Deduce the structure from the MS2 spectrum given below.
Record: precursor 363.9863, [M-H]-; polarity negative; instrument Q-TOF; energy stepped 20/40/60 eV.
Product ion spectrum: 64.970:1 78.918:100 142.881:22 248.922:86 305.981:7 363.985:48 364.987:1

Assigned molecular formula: C12H16BrNO5S
Assigned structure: CCCN(CC(=O)O)S(=O)(=O)c1cc(OC)ccc1Br
